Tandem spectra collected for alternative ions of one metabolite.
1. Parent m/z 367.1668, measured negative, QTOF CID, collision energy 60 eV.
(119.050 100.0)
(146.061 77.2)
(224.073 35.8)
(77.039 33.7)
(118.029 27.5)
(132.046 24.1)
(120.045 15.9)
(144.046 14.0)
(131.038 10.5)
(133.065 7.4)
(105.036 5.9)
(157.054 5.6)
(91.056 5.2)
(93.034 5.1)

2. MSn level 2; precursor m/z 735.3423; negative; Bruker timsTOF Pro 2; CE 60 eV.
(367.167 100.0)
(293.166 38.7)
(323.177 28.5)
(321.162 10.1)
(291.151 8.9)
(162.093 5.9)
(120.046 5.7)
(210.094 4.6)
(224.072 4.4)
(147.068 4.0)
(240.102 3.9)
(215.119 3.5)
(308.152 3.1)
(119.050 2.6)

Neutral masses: 368.1741 from 367.1668 as [M-H]-, 368.1748 from 735.3423 as [2M-H]-.
Question: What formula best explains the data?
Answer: C21H24N2O4
Question: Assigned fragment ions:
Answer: from the [M-H]- precursor, 224.073 C14H10NO2-, 146.061 C9H8NO-, 119.050 C8H7O-, 118.029 C7H4NO-, 77.039 C6H5-
Question: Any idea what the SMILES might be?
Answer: COc1ccc(CN2CCCN(C(=O)c3cccc(C(=O)O)c3)CC2)cc1
